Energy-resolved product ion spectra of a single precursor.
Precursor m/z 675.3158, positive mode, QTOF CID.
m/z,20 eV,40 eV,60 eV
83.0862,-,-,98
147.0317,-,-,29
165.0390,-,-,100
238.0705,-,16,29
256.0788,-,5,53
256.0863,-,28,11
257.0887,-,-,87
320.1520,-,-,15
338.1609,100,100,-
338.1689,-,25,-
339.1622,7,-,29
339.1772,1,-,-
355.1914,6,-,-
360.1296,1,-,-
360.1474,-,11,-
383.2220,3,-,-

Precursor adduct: [2M+H]+. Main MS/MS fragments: 338.1609 C18H20N5O2+, 320.1520 C18H18N5O+, 238.0705 C12H8N5O+, 147.0317 C6H3N4O+, 83.0862 C6H11+. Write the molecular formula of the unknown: C18H19N5O2. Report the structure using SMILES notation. n1cccn2nc(C(=O)Nc3ccc(OC4CCCCC4)cc3)nc12.
